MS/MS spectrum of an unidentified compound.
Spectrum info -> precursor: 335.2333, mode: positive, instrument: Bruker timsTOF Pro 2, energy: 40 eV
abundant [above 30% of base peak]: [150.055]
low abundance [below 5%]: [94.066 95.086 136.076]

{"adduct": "[M+H]+", "precursor_ion": "C19H31N2O3+", "fragments": "150.055 C8H8NO2+, 95.086 C7H11+, 94.066 C6H8N+", "formula": "C19H30N2O3", "groups": "amide, alcohol, pyridine", "smiles": "Cc1cc(C)c(C(=O)NCC2(O)CCC(C(C)(C)C)CC2)c(=O)[nH]1"}
